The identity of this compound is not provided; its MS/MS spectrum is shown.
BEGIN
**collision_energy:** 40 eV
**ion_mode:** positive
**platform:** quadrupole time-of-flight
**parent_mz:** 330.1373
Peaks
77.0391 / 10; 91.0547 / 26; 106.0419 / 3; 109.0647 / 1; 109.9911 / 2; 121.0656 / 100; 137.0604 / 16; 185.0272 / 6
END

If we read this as [M+H]+, the neutral should be 330.1373 - 1.0073 = 329.1300 Da.
formula_candidates=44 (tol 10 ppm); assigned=C15H23NO5S; error=+1.0 ppm; rdbe=5
Interpreting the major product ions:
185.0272 C8H9O3S+, loss of C7H15NO2
121.0656 C8H9O+, loss of C7H15NO4S
106.0419 C7H6O+, loss of C8H18NO4S
91.0547 C7H7+, loss of C8H17NO5S
77.0391 C6H5+, loss of C9H19NO5S; phenyl
Substructures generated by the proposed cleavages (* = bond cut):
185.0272 *S(=O)(=O)c1ccc(OC)cc1C
121.0656 *c1ccc(OC)cc1C
91.0547 *c1ccc(*)c(C)c1
The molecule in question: ethyl 2-[N-(propan-2-yl)-4-methoxy-2-methylbenzenesulfonamido]acetate (C15H23NO5S), SMILES CC(C)N(CC(=O)OCC)S(=O)(=O)c1ccc(OC)cc1C.
